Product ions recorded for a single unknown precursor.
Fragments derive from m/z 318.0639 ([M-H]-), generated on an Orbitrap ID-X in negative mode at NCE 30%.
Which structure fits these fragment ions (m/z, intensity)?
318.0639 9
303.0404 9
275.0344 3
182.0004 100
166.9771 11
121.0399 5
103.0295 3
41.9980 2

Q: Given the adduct [M-H]-, what is the neutral mass? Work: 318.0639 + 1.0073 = 319.0712 Da.
Accurate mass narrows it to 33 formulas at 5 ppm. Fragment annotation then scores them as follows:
C10H15Cl2N7O -1.1 ppm, 100%
C14H14N3O4P -3.2 ppm, 100%
C15H14ClN3O3 -3.7 ppm, 100%
On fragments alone C15H14ClN3O3 and C10H15Cl2N7O are a draw. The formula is C15H14ClN3O3 (-3.7 ppm, RDBE 10).
So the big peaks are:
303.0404 C14H10ClN3O3-, loss of a methyl radical (CH3)
182.0004 C8H5ClNO2-, loss of C7H8N2O
121.0399 C6H5N2O-, loss of C9H8ClNO2
Product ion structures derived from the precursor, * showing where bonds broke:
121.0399 *NC(=O)c1ccncc1
The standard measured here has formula C15H14ClN3O3 and structure COc1cc(Cl)c(C=NNC(=O)c2ccncc2)cc1OC.
Note: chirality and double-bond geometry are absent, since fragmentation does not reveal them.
